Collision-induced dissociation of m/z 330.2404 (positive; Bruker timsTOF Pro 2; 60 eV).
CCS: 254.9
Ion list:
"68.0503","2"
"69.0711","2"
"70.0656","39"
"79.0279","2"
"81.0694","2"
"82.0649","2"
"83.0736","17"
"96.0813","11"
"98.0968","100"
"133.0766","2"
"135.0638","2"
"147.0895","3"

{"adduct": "[M+H]+", "neutral_mass": "329.2328", "precursor_ion": "C17H28N7+", "fragments": "98.0968 C6H12N+, 96.0813 C6H10N+, 83.0736 C5H9N+, 70.0656 C4H8N+", "formula": "C17H27N7", "rdbe": "8", "groups": "tertiary amine, aniline nitrogen, piperidine, piperazine", "smiles": "Cc1nc2ccc(N3CCN(C4CCN(C)CC4)C(C)C3)nn2n1"}
